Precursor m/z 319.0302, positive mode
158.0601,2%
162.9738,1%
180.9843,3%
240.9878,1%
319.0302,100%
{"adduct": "[M+H]+", "neutral_mass": "318.0230", "formula": "C15H11ClN2O2S", "groups": "amide, pyridine, furan, thiophene, aryl chloride", "smiles": "O=C(NCc1cncc(-c2ccoc2)c1)c1ccc(Cl)s1", "instrument": "Orbitrap ID-X", "collision_energy": "NCE 20"}
